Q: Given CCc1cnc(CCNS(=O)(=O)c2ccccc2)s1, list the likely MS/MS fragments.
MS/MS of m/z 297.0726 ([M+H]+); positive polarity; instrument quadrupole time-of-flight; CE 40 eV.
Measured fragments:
major, above 30% of base peak: 77.039,128.054,140.054,141.001
moderate, 5-30%: 87.026,112.022,125.006,125.030,126.038,127.046,142.050,153.049,154.057
minor, below 5%: 85.011,97.011,99.027,130.050
